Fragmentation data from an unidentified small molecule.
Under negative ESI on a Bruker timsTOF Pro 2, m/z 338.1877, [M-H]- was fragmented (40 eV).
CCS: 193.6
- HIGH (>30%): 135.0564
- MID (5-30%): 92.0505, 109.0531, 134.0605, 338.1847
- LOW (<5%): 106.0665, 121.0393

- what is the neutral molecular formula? C20H25N3O2
- Structure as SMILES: Cc1cncc(C(=O)NC2CN(Cc3ccccc3)CCC2CO)c1
- Identified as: N-[1-benzyl-4-(hydroxymethyl)piperidin-3-yl]-5-methylpyridine-3-carboxamide
